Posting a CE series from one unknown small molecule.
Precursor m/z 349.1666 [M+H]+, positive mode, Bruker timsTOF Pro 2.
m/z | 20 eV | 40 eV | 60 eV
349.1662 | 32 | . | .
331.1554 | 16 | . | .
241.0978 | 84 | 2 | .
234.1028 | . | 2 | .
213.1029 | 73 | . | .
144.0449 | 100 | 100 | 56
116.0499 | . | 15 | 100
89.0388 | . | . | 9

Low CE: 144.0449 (C9H6NO+) most intense. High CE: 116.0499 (C8H6N+) most intense.
Note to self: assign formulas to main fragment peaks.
331.1554 C20H19N4O+, 241.0978 C14H13N2O2+, 213.1029 C13H13N2O+, 144.0449 C9H6NO+, 116.0499 C8H6N+
From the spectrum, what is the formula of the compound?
C20H20N4O2
Candidate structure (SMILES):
Cc1cccc(NC(=O)C2CCCN2C(=O)c2cccc3[nH]ccc23)n1
Known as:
(2S)-1-(1H-indole-4-carbonyl)-N-(6-methylpyridin-2-yl)pyrrolidine-2-carboxamide
